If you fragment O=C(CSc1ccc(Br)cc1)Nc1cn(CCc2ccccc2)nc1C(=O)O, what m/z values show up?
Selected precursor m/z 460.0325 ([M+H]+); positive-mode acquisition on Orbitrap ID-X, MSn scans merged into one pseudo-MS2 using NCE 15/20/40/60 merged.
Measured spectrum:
51.0230		22
77.0386		19 (C6H5+)
79.0542		23 (C6H7+)
95.0491		20
105.0698		93 (C8H9+)
122.0183		54 (C7H6S+)
214.0978		76 (C12H12N3O+)
232.1083		100 (C12H14N3O2+)
